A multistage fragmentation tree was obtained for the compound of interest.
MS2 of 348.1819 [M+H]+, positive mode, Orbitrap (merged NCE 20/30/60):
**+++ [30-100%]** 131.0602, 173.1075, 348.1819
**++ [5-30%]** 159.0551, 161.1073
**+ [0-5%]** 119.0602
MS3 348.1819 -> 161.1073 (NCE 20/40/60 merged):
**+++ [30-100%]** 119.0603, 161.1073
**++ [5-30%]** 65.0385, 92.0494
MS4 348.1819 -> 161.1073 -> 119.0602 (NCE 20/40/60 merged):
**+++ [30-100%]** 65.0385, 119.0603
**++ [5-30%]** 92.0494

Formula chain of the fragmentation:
C20H22N5O+ -(C10H9N3O)-> C10H13N2+ -(C3H6)-> C7H7N2+
FORMULA: C20H21N5O
SMILES: CC(C)n1cnc2cc(CNC(=O)c3nn(C)c4ccccc34)ccc21
NAME: 1-METHYL-N-{[1-(PROPAN-2-YL)-1H-1,3-BENZODIAZOL-5-YL]METHYL}-1H-INDAZOLE-3-CARBOXAMIDE
